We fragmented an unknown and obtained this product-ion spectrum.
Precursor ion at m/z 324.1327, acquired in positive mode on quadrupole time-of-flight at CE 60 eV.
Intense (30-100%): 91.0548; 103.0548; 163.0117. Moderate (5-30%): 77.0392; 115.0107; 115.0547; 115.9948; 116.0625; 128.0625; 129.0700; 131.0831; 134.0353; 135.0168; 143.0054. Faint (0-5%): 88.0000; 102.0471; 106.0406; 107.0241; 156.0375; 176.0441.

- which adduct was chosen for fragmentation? [M+H]+
- Neutral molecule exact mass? 323.1245
- Determine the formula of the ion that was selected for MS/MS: C16H17F3N3O+
- Fragment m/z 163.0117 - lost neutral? C11H15N
- Chemical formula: C16H16F3N3O
- In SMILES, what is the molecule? CN(CC1(c2ccccc2)CC1)C(=O)c1nc[nH]c1C(F)(F)F
- Identified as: N-methyl-N-[(1-phenylcyclopropyl)methyl]-5-(trifluoromethyl)-1H-imidazole-4-carboxamide
